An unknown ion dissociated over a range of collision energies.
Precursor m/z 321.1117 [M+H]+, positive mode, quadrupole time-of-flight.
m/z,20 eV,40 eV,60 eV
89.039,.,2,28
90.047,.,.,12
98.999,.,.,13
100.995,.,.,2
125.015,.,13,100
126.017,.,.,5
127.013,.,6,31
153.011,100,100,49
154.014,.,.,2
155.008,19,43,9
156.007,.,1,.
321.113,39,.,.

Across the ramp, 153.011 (C8H6ClO+) is the base peak at the low end and 125.015 (C7H6Cl+) at the high end.
Question: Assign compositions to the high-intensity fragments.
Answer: 153.011 C8H6ClO+, 125.015 C7H6Cl+, 90.047 C7H6+, 89.039 C7H5+
Question: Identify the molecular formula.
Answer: C15H17ClN4O2
Question: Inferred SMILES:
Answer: Cc1ccc(C(=O)N2CCCC(c3nc(=O)[nH][nH]3)C2)c(Cl)c1
